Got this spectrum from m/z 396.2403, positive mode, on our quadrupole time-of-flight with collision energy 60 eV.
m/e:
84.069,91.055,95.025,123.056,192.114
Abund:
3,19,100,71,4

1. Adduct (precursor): [M+H]+
2. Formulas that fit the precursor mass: C20H34N3O3P (-1.9 ppm), C22H29N5O2 (+2.3 ppm), C14H33N7O4S (+3.9 ppm), C16H34ClN5O4 (+7.8 ppm); 37 CHNOPSFCl formulas within 10 ppm
3. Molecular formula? C22H29N5O2
4. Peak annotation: 123.056 C6H7N2O+, 95.025 C4H3N2O+, 91.055 C7H7+
5. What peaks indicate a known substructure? 91.055 = benzyl/tropylium
6. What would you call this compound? 1-benzyl-3-[4-(1-ethyl-1H-pyrazole-4-carbonyl)piperazin-1-yl]piperidin-2-one
7. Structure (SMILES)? n1(CC)cc(C(=O)N2CCN(C3CCCN(Cc4ccccc4)C3=O)CC2)cn1
